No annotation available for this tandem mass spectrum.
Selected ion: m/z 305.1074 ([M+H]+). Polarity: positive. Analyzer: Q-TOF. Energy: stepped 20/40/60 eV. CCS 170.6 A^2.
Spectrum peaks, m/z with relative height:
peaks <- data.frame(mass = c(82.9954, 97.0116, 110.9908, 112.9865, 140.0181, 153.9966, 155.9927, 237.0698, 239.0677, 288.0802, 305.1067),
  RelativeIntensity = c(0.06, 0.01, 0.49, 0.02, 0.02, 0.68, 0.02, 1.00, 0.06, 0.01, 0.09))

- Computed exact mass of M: 304.0994
- Determine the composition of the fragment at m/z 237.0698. C11H13N2O2S+
- Molecular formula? C14H16N4O2S
- Unsaturation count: 9
- Can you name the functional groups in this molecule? amide; pyrrolidine; thiophene; pyrazole
- Molecular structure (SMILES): C(N)(=O)c1ccc(C(=O)N2CCCC2Cn2cccn2)s1
